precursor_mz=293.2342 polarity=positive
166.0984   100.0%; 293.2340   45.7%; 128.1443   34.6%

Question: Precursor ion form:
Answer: [M+H]+
Question: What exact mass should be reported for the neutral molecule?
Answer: 292.2263
Question: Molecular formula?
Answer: C16H28N4O
Question: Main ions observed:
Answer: 166.0984 C8H12N3O+, 128.1443 C8H18N+
Question: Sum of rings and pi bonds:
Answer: 5
Question: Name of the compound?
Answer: 4-ethyl-N-(1-methyl-3-propyl-1H-pyrazol-5-yl)azepane-1-carboxamide
Question: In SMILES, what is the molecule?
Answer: CCCc1cc(NC(=O)N2CCCC(CC)CC2)n(C)n1
Question: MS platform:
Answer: Bruker timsTOF Pro 2
Question: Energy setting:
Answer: 20 eV
Question: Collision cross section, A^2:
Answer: 180.1
